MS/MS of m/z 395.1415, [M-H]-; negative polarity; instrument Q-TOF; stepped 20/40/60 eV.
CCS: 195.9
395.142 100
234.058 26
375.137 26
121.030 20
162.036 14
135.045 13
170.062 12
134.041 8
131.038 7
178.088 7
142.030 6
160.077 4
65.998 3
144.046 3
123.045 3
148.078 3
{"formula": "C22H21FN2O4", "fragments": "375.137 C22H19N2O4-, 162.036 C9H5FNO-, 121.030 C7H5O2-", "name": "3-[5-(2-fluorophenyl)-1,3-oxazol-2-yl]-1-[2-(3-hydroxyphenyl)morpholin-4-yl]propan-1-one", "smiles": "O=C(CCc1ncc(-c2ccccc2F)o1)N1CCOC(c2cccc(O)c2)C1"}
